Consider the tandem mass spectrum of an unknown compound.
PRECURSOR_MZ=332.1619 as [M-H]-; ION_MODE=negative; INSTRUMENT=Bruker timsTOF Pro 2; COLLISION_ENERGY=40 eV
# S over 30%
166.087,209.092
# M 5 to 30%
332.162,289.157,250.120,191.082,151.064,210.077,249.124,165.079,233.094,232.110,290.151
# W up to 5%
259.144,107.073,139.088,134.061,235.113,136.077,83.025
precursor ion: C17H22N3O4-
formula: C17H23N3O4
rdbe: 8
smiles: COC(=O)c1c(CC)[nH]c(C(=O)N2C3CCC2CC(=O)NC3)c1C
